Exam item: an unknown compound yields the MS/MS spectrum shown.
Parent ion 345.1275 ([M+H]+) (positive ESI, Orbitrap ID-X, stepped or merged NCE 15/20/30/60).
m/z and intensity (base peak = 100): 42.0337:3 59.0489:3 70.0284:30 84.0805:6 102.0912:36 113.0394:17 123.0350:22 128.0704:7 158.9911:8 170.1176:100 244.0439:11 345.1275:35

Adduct [M+H]+ -> M = 345.1275 - 1.0073 = 344.1202 Da
Mass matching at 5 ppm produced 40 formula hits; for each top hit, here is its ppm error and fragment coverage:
C15H21FN2O4S -1.1 ppm, 100%
C13H15F3N6O2 -1.8 ppm, 97%
C9H22FN6O3PS +1.9 ppm, 91%
C14H19F2N4O2P -3.3 ppm, 97%
m/z 158.9911 unexplained by C13H15F3N6O2; explained by C15H21FN2O4S as C6H4FO2S+.
Best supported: C15H21FN2O4S, mass error -1.1 ppm, RDBE 6.
Annotated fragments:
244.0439 C10H11FNO3S+, loss of C5H11NO
170.1176 C9H16NO2+, loss of C6H6FNO2S
158.9911 C6H4FO2S+, loss of C9H18N2O2
102.0912 C5H12NO+, loss of C10H10FNO3S
70.0284 C3H4NO+, loss of C12H18FNO3S
Structural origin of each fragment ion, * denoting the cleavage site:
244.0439 *C(=O)CCCNS(=O)(=O)c1ccc(F)cc1
170.1176 *CCCC(=O)N1CCOC(C)C1
158.9911 *S(=O)(=O)c1ccc(F)cc1
102.0912 *N1CCOC(C)C1
The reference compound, O=S(=O)(NCCCC(=O)N1CCOC(C)C1)c1ccc(F)cc1, has the formula C15H21FN2O4S.
